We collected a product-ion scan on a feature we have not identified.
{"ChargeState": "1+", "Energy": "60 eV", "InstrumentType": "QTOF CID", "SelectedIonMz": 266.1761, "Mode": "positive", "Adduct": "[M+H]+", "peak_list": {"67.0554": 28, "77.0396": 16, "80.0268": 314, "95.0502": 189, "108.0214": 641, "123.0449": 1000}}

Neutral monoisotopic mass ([M+H]+): 266.1761 - 1.0073 = 265.1688 Da
10 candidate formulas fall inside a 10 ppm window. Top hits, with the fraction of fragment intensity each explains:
C12H24FNO4 -0.4 ppm, 99%
C8H23N7OS +1.3 ppm, 91%
C15H23NO3 +3.9 ppm, 100%
C10H24ClN5O +7.1 ppm, 89%
C8H20FN7O2 +9.7 ppm, 54%
Candidate C15H23NO3 preferred (+3.9 ppm, RDBE 5); candidates such as C12H24FNO4 achieve the same coverage only with more heteroatom kinds.
Working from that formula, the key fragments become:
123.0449 C7H7O2+, loss of C8H17NO
108.0214 C6H4O2+, loss of C9H20NO
95.0502 C6H7O+, loss of C9H17NO2
80.0268 C5H4O+, loss of C10H20NO2
Possible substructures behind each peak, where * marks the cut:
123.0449 *C(=O)c1ccoc1CC
108.0214 *Cc1occc1C(*)=O
95.0502 *c1ccoc1CC
80.0268 *Cc1occc1*
Confirmed: CCc1occc1C(=O)N1CCCCC(COC)C1 (C15H23NO3).
Isomers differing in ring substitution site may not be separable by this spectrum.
